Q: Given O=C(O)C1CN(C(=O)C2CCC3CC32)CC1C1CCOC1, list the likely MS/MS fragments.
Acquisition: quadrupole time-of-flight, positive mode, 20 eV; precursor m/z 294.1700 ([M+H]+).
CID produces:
**Minor (up to 5%)** 169.0864,194.0820
**Intermediate (5 to 30%)** 81.0706,109.0654,168.1024,212.0923
**Dominant (over 30%)** 186.1127,294.1707
